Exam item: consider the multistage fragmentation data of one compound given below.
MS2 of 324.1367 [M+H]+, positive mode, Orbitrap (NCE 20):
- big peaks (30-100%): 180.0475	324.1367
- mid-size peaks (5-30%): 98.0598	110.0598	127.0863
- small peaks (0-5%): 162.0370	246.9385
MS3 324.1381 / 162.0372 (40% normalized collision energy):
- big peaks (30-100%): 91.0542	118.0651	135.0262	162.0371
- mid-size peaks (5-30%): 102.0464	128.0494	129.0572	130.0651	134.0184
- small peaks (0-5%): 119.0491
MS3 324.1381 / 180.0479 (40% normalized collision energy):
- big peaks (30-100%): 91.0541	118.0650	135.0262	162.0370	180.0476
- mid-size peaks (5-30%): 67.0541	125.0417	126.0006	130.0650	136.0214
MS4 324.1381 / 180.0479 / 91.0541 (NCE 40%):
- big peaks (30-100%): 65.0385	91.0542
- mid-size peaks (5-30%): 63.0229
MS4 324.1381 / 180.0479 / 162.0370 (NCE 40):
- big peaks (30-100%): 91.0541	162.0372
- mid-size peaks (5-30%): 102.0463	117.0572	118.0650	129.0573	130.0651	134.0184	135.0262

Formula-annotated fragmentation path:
C15H22N3O3S+, minus C6H14N2O3 gives C9H8NS+
C15H22N3O3S+, minus C6H12N2O2 gives C9H10NOS+, minus H2O gives C9H8NS+
{"formula": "C15H21N3O3S", "smiles": "NC(=O)C1(O)CCN(C(=O)c2scnc2C2CCCC2)CC1"}
